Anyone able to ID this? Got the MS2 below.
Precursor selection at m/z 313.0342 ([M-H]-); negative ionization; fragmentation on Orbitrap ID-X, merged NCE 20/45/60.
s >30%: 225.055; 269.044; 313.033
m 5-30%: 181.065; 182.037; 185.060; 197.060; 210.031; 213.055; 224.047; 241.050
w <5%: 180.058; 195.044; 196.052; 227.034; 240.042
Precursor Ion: C16H9O7-
Neutral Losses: CO2 (carbon dioxide) to 269.044
Formula: C16H10O7
Class: Anthracenecarboxylic acids and derivatives
Smiles: Oc1cc(O)c2c(c1)C(=O)c1cc(C)c(C(=O)O)c(O)c1C2=O
Name: Endocrocin
Reported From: Cortinarius sanguineus, Cortinarius cinnabarinus, Aspergillus fumigatus, among others
